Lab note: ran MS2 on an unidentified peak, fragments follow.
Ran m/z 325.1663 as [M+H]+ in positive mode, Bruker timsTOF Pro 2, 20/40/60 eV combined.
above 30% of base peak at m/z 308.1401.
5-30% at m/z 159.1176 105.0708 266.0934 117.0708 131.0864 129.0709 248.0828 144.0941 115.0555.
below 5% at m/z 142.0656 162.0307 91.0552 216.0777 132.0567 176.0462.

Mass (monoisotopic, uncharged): 324.1586
Deduce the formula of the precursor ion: C18H21N4O2+
Key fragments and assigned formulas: 308.1401 C18H18N3O2+, 266.0934 C15H12N3O2+, 248.0828 C15H10N3O+, 159.1176 C12H15+, 131.0864 C10H11+, 129.0709 C10H9+, 117.0708 C9H9+, 105.0708 C8H9+
m/z 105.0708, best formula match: C8H9+
Observed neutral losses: H3N (ammonia) to 308.1401
Empirical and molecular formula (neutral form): C18H20N4O2
Anyone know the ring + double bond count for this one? 11
Annotated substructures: amide, benzene ring, pyrrolidine
Tentative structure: Cc1ccccc1C1CC(C)N(C(=O)c2nccnc2C(N)=O)C1
